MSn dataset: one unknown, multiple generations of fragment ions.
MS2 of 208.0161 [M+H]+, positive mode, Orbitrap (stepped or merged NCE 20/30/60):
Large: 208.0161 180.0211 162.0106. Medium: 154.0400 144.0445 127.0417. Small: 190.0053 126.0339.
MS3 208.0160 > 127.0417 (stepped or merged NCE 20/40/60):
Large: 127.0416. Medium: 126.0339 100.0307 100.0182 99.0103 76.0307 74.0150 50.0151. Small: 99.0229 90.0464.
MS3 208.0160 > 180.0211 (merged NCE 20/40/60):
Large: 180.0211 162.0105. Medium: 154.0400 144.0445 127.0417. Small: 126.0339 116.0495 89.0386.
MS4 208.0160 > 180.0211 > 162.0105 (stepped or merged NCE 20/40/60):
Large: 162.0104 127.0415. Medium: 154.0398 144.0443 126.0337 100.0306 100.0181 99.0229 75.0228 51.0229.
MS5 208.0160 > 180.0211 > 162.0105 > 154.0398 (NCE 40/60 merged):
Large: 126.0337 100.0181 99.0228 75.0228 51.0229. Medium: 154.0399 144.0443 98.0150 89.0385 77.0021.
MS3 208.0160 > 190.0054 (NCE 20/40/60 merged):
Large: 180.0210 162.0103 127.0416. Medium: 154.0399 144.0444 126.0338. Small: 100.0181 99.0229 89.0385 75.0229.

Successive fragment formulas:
C10H7ClNO2+ -(CH2ClO2)-> C9H5N+
C10H7ClNO2+ -(CO)-> C9H7ClNO+ -(H2O)-> C9H5ClN+
C10H7ClNO2+ -(H2O)-> C10H5ClNO+
1. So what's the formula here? C10H6ClNO2
2. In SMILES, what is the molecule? O=C(O)c1nc2ccccc2cc1Cl
